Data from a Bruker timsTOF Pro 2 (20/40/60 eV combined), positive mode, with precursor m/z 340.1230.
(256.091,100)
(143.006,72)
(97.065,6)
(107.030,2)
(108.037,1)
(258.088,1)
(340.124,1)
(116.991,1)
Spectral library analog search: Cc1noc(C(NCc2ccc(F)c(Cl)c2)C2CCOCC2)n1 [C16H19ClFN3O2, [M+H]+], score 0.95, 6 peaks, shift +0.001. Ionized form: [M+H]+. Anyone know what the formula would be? C16H19ClFN3O2. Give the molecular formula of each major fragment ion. 256.091 C13H16ClFNO+; 143.006 C7H5ClF+; 97.065 C6H9O+. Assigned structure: n1oc(C(NCc2c(F)cccc2Cl)C2CCOCC2)nc1C.
